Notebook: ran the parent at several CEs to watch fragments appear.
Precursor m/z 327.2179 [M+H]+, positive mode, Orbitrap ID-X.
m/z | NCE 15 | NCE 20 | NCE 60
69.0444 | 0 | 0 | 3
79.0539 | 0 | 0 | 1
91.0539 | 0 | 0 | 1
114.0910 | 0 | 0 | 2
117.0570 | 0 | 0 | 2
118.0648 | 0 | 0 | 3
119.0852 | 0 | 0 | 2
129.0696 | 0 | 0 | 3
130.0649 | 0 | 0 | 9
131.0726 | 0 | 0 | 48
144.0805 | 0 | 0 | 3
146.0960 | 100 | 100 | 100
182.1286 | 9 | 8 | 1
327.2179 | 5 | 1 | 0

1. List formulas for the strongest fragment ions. 146.0960 C10H12N+; 131.0726 C9H9N+
2. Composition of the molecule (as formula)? C19H26N4O
3. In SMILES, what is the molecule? OC1CC(Cn2ccnc2)CC1NCc1cccc2c1NCCC2
